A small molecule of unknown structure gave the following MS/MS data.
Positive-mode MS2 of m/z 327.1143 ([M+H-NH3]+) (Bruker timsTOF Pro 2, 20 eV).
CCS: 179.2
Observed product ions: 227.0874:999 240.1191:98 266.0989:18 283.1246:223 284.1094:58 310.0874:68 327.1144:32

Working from [M+H-NH3]+: M = 327.1143 + 16.0193 = 343.1336 Da.
Elemental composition C18H18FN3O3 (+1.0 ppm, RDBE 11), picked from 57 formulas within 10 ppm.
Interpreting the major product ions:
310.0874 C18H13FNO3+, loss of ammonia (H3N)
284.1094 C17H15FNO2+, loss of isocyanic acid (CHNO)
283.1246 C17H16FN2O+, loss of CO2
240.1191 C16H15FN+, loss of C2HNO3
227.0874 C15H12FO+, loss of C3H4N2O2
Which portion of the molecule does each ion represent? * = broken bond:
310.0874 *C(=O)C(NC(=O)c1ccc(-c2ccc(C)c(C)c2)cc1F)C(*)=O
227.0874 *C(=O)c1ccc(-c2ccc(C)c(C)c2)cc1F
The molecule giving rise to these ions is Cc1ccc(-c2ccc(C(=O)NC(C(N)=O)C(N)=O)c(F)c2)cc1C (C18H18FN3O3).
